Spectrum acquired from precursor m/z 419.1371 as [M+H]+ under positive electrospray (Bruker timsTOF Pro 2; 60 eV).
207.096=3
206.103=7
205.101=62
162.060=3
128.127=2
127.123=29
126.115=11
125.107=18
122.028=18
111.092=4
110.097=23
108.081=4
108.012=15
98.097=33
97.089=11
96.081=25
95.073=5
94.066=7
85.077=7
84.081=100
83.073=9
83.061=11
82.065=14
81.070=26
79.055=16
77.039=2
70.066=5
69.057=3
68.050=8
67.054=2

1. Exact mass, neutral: 418.1286
2. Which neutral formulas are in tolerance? C17H21F3N4O3S (+2.8 ppm), C19H27FO5S2 (+3.4 ppm), C12H19F5N8OS (-5.8 ppm); 205 CHNOPSFCl formulas within 10 ppm
3. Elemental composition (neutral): C17H21F3N4O3S
4. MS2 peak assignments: 127.123 C7H15N2+, 125.107 C7H13N2+, 122.028 C3H8NO2S+, 110.097 C7H12N+, 98.097 C6H12N+, 96.081 C6H10N+, 84.081 C5H10N+, 81.070 C6H9+
5. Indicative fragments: 84.081 = tetrahydropyridinium (piperidine type)
6. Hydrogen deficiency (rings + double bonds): 8
7. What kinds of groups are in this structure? tertiary amine, sulfonamide, benzene ring, piperidine, trifluoromethyl
8. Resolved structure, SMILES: CS(=O)(=O)NCC1CCCCN1Cc1nc(-c2cccc(C(F)(F)F)c2)no1
9. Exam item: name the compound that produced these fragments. N-{[1-({3-[3-(trifluoromethyl)phenyl]-1,2,4-oxadiazol-5-yl}methyl)piperidin-2-yl]methyl}methanesulfonamide
